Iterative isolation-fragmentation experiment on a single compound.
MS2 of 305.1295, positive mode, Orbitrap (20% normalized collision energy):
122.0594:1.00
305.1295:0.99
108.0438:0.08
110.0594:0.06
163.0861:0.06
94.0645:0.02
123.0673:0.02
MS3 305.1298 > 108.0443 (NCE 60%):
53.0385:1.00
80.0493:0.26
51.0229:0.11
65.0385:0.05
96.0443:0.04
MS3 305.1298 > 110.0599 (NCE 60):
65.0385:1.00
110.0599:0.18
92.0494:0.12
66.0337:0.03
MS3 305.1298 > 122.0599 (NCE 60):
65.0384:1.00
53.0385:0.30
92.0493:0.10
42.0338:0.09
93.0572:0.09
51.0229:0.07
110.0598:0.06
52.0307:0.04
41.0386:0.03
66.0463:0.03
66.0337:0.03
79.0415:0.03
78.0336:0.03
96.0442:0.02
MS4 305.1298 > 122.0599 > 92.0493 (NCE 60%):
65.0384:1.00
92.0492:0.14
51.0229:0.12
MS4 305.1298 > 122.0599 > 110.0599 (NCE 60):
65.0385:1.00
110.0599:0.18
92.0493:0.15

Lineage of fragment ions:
C16H18FN2O3+ -(C10H12FNO2)-> C6H6NO+
C16H18FN2O3+ -(C10H10FNO2)-> C6H8NO+
C16H18FN2O3+ -(C9H10FNO2)-> C7H8NO+ -(CH2O)-> C6H6N+
C16H18FN2O3+ -(C9H10FNO2)-> C7H8NO+ -(C)-> C6H8NO+
- Anyone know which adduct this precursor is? [M+H]+
- Which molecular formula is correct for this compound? C16H17FN2O3
- Structure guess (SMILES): COc1ncccc1CN(C)C(=O)COc1ccc(F)cc1
- Putative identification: 2-(4-FLUOROPHENOXY)-N-[(2-METHOXYPYRIDIN-3-YL)METHYL]-N-METHYLACETAMIDE
